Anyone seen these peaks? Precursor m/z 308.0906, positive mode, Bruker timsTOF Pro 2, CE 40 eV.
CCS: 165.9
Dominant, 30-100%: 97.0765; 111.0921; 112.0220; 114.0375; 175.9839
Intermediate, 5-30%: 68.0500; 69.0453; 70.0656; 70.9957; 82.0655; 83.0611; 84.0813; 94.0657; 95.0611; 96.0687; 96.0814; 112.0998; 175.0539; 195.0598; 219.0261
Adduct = [M+H]+
Formula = C11H18FN3O2S2
Name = 1-[(2,4-dimethyl-1,3-thiazol-5-yl)sulfonyl]-6-fluoro-6-methyl-1,4-diazepane
Smiles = Cc1nc(C)c(S(=O)(=O)N2CCNCC(C)(F)C2)s1
